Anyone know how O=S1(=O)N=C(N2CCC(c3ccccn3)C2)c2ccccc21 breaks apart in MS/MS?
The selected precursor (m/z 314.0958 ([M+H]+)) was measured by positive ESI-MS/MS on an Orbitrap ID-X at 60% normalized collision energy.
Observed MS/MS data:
106.0647	64
117.0569	775
118.0648	95
119.0725	46
120.0440	29
120.0804	135
130.0397	94
130.0647	163
132.0804	999
147.0914	38
195.0222	61
221.0380	21
